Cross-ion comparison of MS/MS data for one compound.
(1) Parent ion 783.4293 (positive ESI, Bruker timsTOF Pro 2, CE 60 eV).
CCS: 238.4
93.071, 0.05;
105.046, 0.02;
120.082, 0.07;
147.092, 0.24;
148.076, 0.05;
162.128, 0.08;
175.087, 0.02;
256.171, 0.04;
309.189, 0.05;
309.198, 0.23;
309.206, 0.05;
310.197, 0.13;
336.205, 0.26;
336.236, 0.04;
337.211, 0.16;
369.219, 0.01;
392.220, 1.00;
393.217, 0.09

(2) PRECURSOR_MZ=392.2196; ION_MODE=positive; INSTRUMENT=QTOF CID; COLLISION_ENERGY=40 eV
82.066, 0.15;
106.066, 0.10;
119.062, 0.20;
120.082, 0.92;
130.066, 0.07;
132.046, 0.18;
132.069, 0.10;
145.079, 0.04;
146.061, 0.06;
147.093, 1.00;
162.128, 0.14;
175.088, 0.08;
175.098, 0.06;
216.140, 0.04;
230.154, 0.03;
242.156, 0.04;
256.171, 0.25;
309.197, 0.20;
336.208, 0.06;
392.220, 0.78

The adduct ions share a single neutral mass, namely 391.2110 from 783.4293 as [2M+H]+; 391.2123 from 392.2196 as [M+H]+.
{"formula": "C21H25N7O", "fragments": "from the [M+H]+ precursor, 256.171 C17H22NO+; 147.093 C9H11N2+; 132.046 C8H6NO+; 120.082 C8H10N+; 119.062 C7H7N2+", "smiles": "O=C(C1CCN(c2ccc3nnnn3n2)CC1)N1CCCCCc2ccccc21", "name": "1-(1-{[1,2,3,4]tetrazolo[1,5-b]pyridazin-6-yl}piperidine-4-carbonyl)-1,2,3,4,5,6-hexahydro-1-benzazocine"}
